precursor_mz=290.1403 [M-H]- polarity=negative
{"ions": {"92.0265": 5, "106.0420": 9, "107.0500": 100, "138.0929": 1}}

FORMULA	C16H21NO4
RDBE	7
NAME	1-[3-(3-methylphenoxy)propanoyl]piperidine-3-carboxylic acid
SMILES	Cc1cccc(OCCC(=O)N2CCCC(C(=O)O)C2)c1
INSTRUMENT	Bruker timsTOF Pro 2
COLLISION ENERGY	60 eV
CCS	170.9
